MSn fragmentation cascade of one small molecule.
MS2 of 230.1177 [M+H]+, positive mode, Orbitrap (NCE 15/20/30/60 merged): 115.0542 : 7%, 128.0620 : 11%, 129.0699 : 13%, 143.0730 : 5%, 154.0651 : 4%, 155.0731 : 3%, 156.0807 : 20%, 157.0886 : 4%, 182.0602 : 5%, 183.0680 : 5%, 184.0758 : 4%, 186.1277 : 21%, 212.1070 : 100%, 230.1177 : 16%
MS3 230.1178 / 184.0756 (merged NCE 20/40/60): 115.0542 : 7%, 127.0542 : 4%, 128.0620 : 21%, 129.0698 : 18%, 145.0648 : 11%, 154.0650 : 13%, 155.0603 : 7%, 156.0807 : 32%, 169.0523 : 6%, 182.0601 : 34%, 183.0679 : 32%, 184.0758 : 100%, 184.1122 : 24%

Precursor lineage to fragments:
C14H16NO2+, minus C2H6O gives C12H10NO+
formula	C14H15NO2
smiles	CCn1cc(-c2ccccc2)c(C(=O)O)c1C
